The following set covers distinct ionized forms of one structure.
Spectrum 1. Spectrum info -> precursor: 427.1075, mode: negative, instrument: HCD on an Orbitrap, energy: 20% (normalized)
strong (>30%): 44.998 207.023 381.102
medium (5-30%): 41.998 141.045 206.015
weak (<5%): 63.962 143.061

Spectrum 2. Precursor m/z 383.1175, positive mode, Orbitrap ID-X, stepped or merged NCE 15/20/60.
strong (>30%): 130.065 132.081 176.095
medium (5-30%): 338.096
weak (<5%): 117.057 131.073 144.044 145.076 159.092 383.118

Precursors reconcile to 382.1093 from 427.1075 as [M+HCOO]-; 382.1102 from 383.1175 as [M+H]+.
1. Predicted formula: C19H18N4O3S
2. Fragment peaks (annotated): from the [M+HCOO]- precursor, 381.102 C19H17N4O3S-, 207.023 C9H7N2O2S-, 206.015 C9H6N2O2S-, 41.998 CNO-
3. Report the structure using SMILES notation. NC(=O)C1CCN(S(=O)(=O)c2cnn(-c3ccccc3)c2)c2ccccc21
